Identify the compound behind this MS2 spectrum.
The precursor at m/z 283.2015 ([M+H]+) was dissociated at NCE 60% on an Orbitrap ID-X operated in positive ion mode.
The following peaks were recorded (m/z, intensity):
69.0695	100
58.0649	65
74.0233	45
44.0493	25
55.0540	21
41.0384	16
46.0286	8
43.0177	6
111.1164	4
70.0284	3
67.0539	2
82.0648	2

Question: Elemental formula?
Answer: C15H26N2O3
Question: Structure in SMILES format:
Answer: C(C)C1CCC(N(C(=O)CC(N)C(=O)O)C2CC2)CC1
